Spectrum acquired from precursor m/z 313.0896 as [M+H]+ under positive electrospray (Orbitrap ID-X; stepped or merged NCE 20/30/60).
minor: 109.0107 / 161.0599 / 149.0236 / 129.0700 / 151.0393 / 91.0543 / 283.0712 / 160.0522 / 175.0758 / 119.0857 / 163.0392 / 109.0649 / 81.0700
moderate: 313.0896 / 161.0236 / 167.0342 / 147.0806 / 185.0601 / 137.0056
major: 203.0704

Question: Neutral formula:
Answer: C18H16O3S
Question: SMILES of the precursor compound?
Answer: CC1(C)C=Cc2c(ccc(C(=O)C=Cc3cccs3)c2O)O1
Question: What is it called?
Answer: SYP-5
